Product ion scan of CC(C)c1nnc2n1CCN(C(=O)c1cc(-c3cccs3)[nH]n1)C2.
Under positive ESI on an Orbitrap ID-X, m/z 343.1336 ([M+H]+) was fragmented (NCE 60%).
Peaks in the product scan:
strong (>30%): 195.0220 167.1290 157.1009 91.0540
medium (5-30%): 177.0117 142.0973 129.0697 121.0105
